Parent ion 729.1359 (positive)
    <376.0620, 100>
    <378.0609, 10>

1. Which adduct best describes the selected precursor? [2M+Na]+
2. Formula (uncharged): C19H15NO4S
3. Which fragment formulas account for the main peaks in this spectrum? 376.0620 C19H15NNaO4S+
4. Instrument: Bruker timsTOF Pro 2
5. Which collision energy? 20/40/60 eV combined
6. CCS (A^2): 245.0
